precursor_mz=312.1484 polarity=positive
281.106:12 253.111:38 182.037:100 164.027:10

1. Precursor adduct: [M+H]+
2. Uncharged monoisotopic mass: 311.1401
3. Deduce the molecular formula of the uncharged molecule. C15H22ClN3O2
4. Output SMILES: CCNc1ccc(Cl)cc1C(=O)NC(C(=O)NC)C(C)C
5. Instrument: Bruker timsTOF Pro 2
6. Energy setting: 20 eV
